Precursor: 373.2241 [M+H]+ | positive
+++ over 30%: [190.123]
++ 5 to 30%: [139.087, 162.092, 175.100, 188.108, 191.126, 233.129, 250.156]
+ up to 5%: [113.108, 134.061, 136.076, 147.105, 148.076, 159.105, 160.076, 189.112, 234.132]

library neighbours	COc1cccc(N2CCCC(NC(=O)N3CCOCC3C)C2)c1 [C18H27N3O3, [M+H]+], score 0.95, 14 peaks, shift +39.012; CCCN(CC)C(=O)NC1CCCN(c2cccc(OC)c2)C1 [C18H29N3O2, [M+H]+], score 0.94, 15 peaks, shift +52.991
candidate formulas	C13H28N10OS (0.0 ppm), C20H28N4O3 (+1.8 ppm), C12H32N6O5S (+3.6 ppm), C15H34F2N4S2 (-6.6 ppm); 49 CHNOPSFCl formulas within 10 ppm
formula	C20H28N4O3
precursor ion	C20H29N4O3+
fragments	233.129 C13H17N2O2+, 190.123 C12H16NO+, 162.092 C10H12NO+
name	4-cyclopropyl-N-[1-(3-methoxyphenyl)piperidin-3-yl]-3-oxopiperazine-1-carboxamide
smiles	COc1cccc(N2CCCC(NC(=O)N3CCN(C4CC4)C(=O)C3)C2)c1
instrument	Bruker timsTOF Pro 2
collision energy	40 eV
ccs	198.7
